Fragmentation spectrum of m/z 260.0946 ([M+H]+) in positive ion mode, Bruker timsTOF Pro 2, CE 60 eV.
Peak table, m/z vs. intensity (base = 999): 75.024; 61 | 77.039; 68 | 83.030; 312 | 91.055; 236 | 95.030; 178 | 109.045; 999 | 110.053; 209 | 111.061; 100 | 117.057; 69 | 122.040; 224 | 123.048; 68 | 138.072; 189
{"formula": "C12H10FN5O", "smiles": "Cc1ccc(NC(=O)Cn2cnnc2C#N)cc1F"}
